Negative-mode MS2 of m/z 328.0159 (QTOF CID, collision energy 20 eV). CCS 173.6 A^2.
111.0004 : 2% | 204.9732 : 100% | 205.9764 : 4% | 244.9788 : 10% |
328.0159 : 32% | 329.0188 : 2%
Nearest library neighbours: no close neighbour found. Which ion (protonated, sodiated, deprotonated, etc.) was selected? [M-H]-. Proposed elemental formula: C12H12ClN3O4S. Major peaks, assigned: 204.9732 C7H6ClO3S-. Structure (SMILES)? COc1ccc(S(=O)(=O)Nc2noc(C3CC3)n2)cc1Cl.
